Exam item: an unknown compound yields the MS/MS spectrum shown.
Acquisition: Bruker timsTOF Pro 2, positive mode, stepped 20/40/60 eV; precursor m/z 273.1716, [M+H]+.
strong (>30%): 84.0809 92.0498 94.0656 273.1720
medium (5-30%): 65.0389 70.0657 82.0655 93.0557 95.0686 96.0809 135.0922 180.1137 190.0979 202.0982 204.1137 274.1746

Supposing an [M+H]+ ion, M works out to 273.1716 - 1.0073 = 272.1643 Da.
10 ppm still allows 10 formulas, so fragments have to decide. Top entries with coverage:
C12H21FN4O2 -1.9 ppm, 78%
C15H20N4O +2.2 ppm, 87%
C13H25N2O2P -3.8 ppm, 71%
C14H25ClN2O -4.5 ppm, 40%
C8H17FN10 +7.9 ppm, 71%
Going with C15H20N4O here - most fragments fit it, +2.2 ppm off, RDBE 8.
Interpretation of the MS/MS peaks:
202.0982 C11H12N3O+, loss of C4H9N
190.0979 C10H12N3O+, loss of C5H9N
180.1137 C9H14N3O+, loss of C6H7N
135.0922 C8H11N2+, loss of C7H10N2O
94.0656 C6H8N+, loss of C9H13N3O
92.0498 C6H6N+, loss of C9H15N3O
84.0809 C5H10N+, loss of C10H11N3O
82.0655 C5H8N+, loss of C10H13N3O
70.0657 C4H8N+, loss of C11H13N3O; pyrrolinium (proline/pyrrolidine immonium)
Interpreted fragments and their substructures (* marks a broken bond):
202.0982 *CN(Cc1cccnc1)Cc1ccon1
190.0979 *N(Cc1cccnc1)Cc1ccon1
180.1137 *N(Cc1ccon1)CC1CCNC1
135.0922 *CN(C*)Cc1cccnc1
Candidate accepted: c1cncc(CN(Cc2ccon2)CC2CCNC2)c1, C15H20N4O.
